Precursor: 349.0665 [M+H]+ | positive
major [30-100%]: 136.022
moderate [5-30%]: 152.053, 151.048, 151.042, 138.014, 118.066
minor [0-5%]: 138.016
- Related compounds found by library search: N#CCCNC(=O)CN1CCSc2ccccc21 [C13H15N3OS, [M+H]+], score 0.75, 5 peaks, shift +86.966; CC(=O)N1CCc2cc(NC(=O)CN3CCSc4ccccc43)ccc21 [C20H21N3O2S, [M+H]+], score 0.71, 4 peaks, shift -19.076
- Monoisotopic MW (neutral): 348.0602
- Candidate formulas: C7H13F5N2O8 (0.0 ppm), C16H16N2O3S2 (-2.9 ppm), C8H9F5N6O4 (-3.8 ppm), C10H18F2N2O5S2 (-9.5 ppm); 130 CHNOPSFCl formulas within 10 ppm
- Elemental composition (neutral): C16H16N2O3S2
- Formula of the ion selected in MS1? C16H17N2O3S2+
- Annotated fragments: 152.053 C8H10NS+; 136.022 C7H6NS+; 118.066 C8H8N+
- Translate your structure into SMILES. CC(=O)Nc1ccc(S(=O)(=O)N2CCSc3ccccc32)cc1
- Instrument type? Bruker timsTOF Pro 2
- CE: 60 eV
- Collision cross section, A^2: 167.8
